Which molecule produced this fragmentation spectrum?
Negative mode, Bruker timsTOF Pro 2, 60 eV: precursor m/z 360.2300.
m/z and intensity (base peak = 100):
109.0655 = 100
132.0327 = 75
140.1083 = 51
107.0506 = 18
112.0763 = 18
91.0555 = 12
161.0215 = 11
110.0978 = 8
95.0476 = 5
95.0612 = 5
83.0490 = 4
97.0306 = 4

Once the [M-H]- adduct is accounted for, M = 360.2300 + 1.0073 = 361.2373 Da.
Formula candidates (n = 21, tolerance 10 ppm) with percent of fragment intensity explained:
C20H31N3O3 +2.0 ppm, 100%
C14H32N7O2P +4.9 ppm, 95%
C16H27N9O +9.5 ppm, 97%
m/z 97.0306 -> C5H5O2- (from C20H31N3O3); no match within C16H27N9O.
Record: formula C20H31N3O3; mass accuracy +2.0 ppm; RDBE 7; chosen by fragment support.
Fragment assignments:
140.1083 C8H14NO-, loss of C12H16N2O2
132.0327 C7H4N2O-, loss of C13H26NO2
112.0763 C6H10NO-, loss of C14H20N2O2
110.0978 C7H12N-, loss of C13H18N2O3
109.0655 C7H9O-, loss of C13H21N3O2
107.0506 C7H7O-, loss of C13H23N3O2
95.0612 C5H7N2-, loss of C15H23NO3
91.0555 C7H7-, loss of C13H23N3O3
83.0490 C5H7O-, loss of C15H23N3O2
Substructure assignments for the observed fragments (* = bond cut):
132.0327 *C(=O)NCc1cnccc1*
109.0655 *CC(*)C1CCCC1O
83.0490 *C1CCCC1O
Conclusion: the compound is CC(C)(C)c1ccncc1CNC(=O)N1CCOCC1C1CCCC1O, formula C20H31N3O3.
